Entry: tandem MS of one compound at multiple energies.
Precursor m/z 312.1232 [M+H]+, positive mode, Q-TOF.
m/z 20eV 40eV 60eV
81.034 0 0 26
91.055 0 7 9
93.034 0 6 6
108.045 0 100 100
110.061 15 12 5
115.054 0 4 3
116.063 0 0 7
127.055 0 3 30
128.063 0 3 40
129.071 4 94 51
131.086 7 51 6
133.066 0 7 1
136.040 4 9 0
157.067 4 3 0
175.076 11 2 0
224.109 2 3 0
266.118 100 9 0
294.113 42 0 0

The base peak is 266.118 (C17H16NO2+) when the collision energy is low and 108.045 (C6H6NO+) when it is high.
fragments: 294.113 C18H16NO3+; 266.118 C17H16NO2+; 175.076 C11H11O2+; 131.086 C10H11+; 129.071 C10H9+; 128.063 C10H8+; 127.055 C10H7+; 110.061 C6H8NO+
formula: C18H17NO4
smiles: O=C(CC1(C(=O)O)Cc2ccccc2C1)Nc1ccc(O)cc1
